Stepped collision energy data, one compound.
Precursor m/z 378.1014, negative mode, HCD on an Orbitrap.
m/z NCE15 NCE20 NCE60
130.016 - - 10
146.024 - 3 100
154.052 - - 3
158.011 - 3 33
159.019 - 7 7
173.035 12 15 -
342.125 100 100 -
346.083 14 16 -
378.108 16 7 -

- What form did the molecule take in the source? [M+Cl]-
- Assign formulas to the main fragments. 342.125 C21H16N3O2-
- Best-fit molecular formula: C21H17N3O2
- What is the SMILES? N#Cc1ccc2[nH]cc(CCCCN3C(=O)c4ccccc4C3=O)c2c1
